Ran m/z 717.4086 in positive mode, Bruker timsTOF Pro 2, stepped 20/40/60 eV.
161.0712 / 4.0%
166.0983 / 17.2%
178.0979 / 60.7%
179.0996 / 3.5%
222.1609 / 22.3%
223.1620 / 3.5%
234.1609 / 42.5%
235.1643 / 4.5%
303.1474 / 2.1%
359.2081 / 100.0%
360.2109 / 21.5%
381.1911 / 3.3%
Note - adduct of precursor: [2M+H]+
Molecular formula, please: C19H26N4O3
Peak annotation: 359.2081 C19H27N4O3+, 234.1609 C13H20N3O+, 222.1609 C12H20N3O+, 178.0979 C9H12N3O+, 166.0983 C8H12N3O+
Double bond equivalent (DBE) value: 9
Which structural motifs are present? amide; lactam; furan; pyrazole
Known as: N-{[(2R,3S)-1-tert-butyl-2-(1-methyl-1H-pyrazol-4-yl)-5-oxopyrrolidin-3-yl]methyl}-5-methylfuran-3-carboxamide
Structure, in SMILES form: N(CC1CC(=O)N(C(C)(C)C)C1c1cnn(C)c1)C(=O)c1coc(C)c1
